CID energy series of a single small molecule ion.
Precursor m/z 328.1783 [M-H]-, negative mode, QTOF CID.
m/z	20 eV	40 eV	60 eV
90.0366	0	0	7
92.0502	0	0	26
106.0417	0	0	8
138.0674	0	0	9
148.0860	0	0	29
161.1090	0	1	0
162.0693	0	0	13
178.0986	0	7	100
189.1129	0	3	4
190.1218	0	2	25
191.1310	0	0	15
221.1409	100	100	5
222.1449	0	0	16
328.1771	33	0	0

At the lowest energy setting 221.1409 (C11H17N4O-) is the base peak; at the highest, 178.0986 (C9H12N3O-) is.
Major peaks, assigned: 221.1409 C11H17N4O-; 191.1310 C10H15N4-; 190.1218 C12H16NO-; 178.0986 C9H12N3O-; 162.0693 C8H8N3O-; 92.0502 C6H6N-. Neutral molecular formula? C17H23N5O2. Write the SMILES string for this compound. COCc1n[nH]c(C2CN(C(=O)c3cc[nH]c3C)CC2C2CC2)n1.
